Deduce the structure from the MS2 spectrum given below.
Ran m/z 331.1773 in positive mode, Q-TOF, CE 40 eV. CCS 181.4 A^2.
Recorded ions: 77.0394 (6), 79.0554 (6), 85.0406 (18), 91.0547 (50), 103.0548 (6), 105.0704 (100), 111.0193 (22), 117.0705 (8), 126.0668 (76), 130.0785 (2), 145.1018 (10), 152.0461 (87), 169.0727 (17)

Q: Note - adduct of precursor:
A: [M+H]+
Q: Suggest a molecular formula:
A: C17H22N4O3
Q: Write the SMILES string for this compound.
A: COc1cc(NC(=O)NC(c2ccccc2)C(C)(C)CO)ncn1
